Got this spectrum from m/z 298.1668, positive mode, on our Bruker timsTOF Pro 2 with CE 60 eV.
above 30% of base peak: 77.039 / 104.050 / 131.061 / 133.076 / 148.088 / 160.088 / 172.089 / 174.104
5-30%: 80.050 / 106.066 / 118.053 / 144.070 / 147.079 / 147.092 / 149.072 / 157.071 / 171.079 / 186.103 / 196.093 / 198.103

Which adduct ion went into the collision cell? [M+H]+. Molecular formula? C16H19N5O. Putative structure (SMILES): N1(c2nc(C)cc(C)c2C#N)CCCC(c2nc(C)no2)C1.
